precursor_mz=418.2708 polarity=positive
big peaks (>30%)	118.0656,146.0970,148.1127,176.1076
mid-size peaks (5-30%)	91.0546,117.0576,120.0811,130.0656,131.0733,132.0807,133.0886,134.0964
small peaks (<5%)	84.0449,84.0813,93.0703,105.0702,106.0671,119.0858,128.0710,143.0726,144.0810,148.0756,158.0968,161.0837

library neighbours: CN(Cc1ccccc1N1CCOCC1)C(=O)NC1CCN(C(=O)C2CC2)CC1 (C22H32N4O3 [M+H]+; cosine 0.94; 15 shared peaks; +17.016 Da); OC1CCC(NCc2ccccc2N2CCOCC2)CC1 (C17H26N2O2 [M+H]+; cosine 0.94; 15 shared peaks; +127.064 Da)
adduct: [M+H]+
formula: C23H35N3O4
fragments: 176.1076 C11H14NO+; 148.1127 C10H14N+; 146.0970 C10H12N+; 120.0811 C8H10N+; 118.0656 C8H8N+
smiles: CN(Cc1ccccc1N1CCOCC1)C(=O)C1CCCN(C(=O)OC(C)(C)C)C1
instrument: Bruker timsTOF Pro 2
collision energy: 60 eV
ccs: 199.2
